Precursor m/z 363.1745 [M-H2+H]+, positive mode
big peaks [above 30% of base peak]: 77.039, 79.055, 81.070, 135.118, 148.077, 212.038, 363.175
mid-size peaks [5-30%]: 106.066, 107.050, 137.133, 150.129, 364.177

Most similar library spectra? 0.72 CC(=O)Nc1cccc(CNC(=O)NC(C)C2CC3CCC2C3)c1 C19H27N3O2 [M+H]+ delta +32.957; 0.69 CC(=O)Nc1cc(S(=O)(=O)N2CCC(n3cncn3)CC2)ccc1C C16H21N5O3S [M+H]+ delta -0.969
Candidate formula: C19H28N2O3S
What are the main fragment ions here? 212.038 C9H10NO3S+; 148.077 C9H10NO+; 135.118 C10H15+; 81.070 C6H9+; 79.055 C6H7+
Inferred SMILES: CC(=O)Nc1cc(S(=O)(=O)NC2C3(C)CCC(C3)C2(C)C)ccc1C
Compound: N-[2-methyl-5-({1,3,3-trimethylbicyclo[2.2.1]heptan-2-yl}sulfamoyl)phenyl]acetamide
MS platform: Bruker timsTOF Pro 2
CE: stepped 20/40/60 eV
Collision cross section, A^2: 183.0
